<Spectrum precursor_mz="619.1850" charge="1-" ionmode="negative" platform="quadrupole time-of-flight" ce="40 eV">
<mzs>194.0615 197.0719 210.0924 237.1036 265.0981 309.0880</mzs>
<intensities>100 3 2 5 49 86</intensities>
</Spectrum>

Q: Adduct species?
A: [2M-H]-
Q: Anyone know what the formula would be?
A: C17H14N2O4
Q: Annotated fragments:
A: 309.0880 C17H13N2O4-, 265.0981 C16H13N2O2-, 194.0615 C13H8NO-
Q: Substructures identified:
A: carboxylic acid, amide, benzene ring, pyridine, furan
Q: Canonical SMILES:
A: CC(NC(=O)c1cc(-c2ccco2)nc2ccccc12)C(=O)O
